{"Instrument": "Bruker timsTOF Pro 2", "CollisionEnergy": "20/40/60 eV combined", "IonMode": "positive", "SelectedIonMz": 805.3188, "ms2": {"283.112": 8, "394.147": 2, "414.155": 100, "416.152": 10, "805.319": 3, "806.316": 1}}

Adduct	[2M+Na]+
Formula	C19H23F2N5S
